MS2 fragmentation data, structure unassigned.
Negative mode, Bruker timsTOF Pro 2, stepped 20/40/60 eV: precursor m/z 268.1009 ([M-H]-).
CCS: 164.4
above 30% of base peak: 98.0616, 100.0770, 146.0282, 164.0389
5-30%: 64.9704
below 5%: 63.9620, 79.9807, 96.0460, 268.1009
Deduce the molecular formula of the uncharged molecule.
C13H19NO3S
Tentative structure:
c1ccccc1CCS(=O)(=O)NC1CCCC1O
